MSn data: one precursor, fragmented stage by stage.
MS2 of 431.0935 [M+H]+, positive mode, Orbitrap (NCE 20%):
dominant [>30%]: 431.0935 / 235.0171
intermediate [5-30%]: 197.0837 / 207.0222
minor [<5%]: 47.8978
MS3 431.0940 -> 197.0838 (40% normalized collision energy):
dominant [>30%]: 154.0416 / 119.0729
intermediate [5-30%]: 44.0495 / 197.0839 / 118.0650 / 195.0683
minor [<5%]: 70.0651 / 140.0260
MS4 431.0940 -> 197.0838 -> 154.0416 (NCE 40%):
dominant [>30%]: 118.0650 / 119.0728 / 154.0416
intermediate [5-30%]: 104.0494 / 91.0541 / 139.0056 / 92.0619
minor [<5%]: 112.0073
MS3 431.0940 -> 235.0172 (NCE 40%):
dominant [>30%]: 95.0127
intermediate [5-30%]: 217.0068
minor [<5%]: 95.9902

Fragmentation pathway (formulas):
C20H20ClN4O3S+ -(C10H6N2O3S)-> C10H14ClN2+ -(C2H5N)-> C8H9ClN+
C20H20ClN4O3S+ -(C10H13ClN2)-> C10H7N2O3S+
{"formula": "C20H19ClN4O3S", "smiles": "O=C(Nc1nc(CC(=O)N2CCN(c3cccc(Cl)c3)CC2)cs1)c1ccco1"}
